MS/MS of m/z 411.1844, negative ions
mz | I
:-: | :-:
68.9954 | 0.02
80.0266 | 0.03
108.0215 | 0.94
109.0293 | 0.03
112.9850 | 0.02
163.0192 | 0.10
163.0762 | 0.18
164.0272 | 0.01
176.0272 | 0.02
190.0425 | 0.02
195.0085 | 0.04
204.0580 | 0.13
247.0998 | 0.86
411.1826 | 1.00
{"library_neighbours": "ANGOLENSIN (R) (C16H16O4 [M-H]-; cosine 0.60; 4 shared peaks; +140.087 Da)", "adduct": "[M-H]-", "candidate_formulas": "C24H29ClN2O2 (-0.2 ppm), C16H30ClF5N2O2 (+0.2 ppm), C14H24N10O5 (-3.5 ppm); 53 CHNOPSFCl formulas within 5 ppm", "formula": "C24H29ClN2O2", "fragments": "247.0998 C14H16ClN2-, 204.0580 C12H11ClN-, 163.0762 C10H11O2-", "smiles": "CC(C)(Cc1c[nH]c2ccc(Cl)cc12)NCCOc1ccccc1OCC1CC1", "instrument": "Orbitrap ID-X, MSn scans merged into one pseudo-MS2", "collision_energy": "merged NCE 20/40/45/60"}
